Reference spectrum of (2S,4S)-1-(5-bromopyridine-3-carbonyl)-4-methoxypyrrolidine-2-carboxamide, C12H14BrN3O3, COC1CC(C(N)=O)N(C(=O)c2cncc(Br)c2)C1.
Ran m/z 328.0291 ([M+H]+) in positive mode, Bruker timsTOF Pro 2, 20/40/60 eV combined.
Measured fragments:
(76.0188,4%) = C5H2N+
(128.9344,3%)
(155.9450,86%) = C5H3BrN+
(183.9402,100%) = C6H3BrNO+
(283.0076,92%) = C11H12BrN2O2+
(311.0037,3%) = C12H12BrN2O3+
Ion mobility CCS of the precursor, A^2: 165.1
